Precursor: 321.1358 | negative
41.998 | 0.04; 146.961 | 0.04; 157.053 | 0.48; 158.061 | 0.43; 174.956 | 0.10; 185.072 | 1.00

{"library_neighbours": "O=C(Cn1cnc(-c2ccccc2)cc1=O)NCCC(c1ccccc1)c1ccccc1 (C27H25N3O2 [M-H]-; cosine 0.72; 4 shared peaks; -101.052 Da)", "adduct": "[M-H]-", "formula": "C18H18N4O2", "fragments": "185.072 C11H9N2O-; 41.998 CNO-", "diagnostic_ions": "41.998 = cyanate", "rdbe": "12", "smiles": "c1ccccc1-c1cn(CC(=O)NCCn2cccc2)c(=O)cn1", "instrument": "Orbitrap ID-X", "collision_energy": "NCE 30"}
